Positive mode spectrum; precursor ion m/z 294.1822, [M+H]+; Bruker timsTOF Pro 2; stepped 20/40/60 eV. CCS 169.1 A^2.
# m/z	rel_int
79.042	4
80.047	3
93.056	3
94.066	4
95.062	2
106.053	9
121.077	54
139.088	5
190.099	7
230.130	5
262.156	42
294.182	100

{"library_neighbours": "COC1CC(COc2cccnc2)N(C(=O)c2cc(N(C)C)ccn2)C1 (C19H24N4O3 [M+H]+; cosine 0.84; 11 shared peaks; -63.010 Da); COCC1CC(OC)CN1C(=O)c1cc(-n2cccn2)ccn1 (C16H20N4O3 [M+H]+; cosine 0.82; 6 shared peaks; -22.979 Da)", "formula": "C15H23N3O3", "smiles": "COCC1CC(OC)CN1C(=O)c1cc(N(C)C)ccn1"}
